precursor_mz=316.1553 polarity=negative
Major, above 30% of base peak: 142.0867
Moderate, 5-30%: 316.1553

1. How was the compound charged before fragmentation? [M-H]-
2. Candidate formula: C18H23NO4
3. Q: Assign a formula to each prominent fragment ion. 142.0867 C7H12NO2-
4. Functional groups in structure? carboxylic acid; amide; benzene ring; piperidine
5. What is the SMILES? CC1CC(C(=O)O)CN(C(=O)Cc2ccc3c(c2)CCCO3)C1
6. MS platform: Orbitrap ID-X
7. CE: NCE 20
